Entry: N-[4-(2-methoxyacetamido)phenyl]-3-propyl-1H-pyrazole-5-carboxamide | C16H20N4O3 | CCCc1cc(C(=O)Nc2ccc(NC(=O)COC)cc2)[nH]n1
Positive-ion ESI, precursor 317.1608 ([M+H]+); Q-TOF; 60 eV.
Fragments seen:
67.029 [5](C3H3N2+) 77.038 [2](C6H5+) 79.028 [2](C4H3N2+) 79.055 [3](C6H7+) 80.037 [15](C4H4N2+) 108.032 [37](C5H4N2O+) 137.071 [100](C7H9N2O+)
CCS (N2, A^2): 186.8
